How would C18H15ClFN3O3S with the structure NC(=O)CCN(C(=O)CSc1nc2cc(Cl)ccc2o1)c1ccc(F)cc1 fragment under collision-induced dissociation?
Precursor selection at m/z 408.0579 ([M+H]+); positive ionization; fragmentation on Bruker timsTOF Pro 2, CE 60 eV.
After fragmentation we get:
Abundant, 30-100%: 111.000, 138.011, 148.056 [C9H7FN+], 154.006 [C7H5ClNO+], 197.978 [C8H5ClNOS+]. Less abundant, 5-30%: 75.024, 95.030 [C6H4F+], 102.035, 124.056 [C7H7FN+], 126.995, 130.041, 136.056 [C8H7FN+], 139.008, 166.008, 169.983. Low abundance, 0-5%: 225.974.
CCS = 189.2
